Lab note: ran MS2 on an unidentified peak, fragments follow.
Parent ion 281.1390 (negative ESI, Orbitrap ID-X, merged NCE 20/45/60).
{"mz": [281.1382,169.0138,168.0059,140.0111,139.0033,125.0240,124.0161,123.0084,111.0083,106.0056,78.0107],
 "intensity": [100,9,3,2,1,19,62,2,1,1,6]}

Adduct [M-H]- -> M = 281.1390 + 1.0073 = 282.1463 Da
Got 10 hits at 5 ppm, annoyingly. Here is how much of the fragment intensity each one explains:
C13H24F2O2S -0.8 ppm, 93%
C15H22O5 -1.6 ppm, 100%
C11H18F4N4 -1.7 ppm, 8%
C8H19FN6O4 +3.9 ppm, 67%
Final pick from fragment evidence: C15H22O5, at -1.6 ppm, RDBE 5.
Top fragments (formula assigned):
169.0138 C7H5O5-, loss of C8H16; gallate
168.0059 C7H4O5-, loss of C8H17
125.0240 C6H5O3-, loss of C9H16O2
124.0161 C6H4O3-, loss of C9H17O2
78.0107 C5H2O-, loss of C10H19O4
The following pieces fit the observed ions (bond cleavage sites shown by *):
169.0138 *OC(=O)c1cc(O)c(O)c(O)c1
168.0059 *OC(=O)c1cc(O)c(O)c(O)c1
125.0240 *c1cc(O)c(O)c(O)c1
124.0161 *c1cc(O)c(O)c(O)c1
What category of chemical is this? Benzoic acids and derivatives
The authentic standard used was Octyl gallate, C15H22O5, SMILES CCCCCCCCOC(=O)c1cc(O)c(O)c(O)c1.
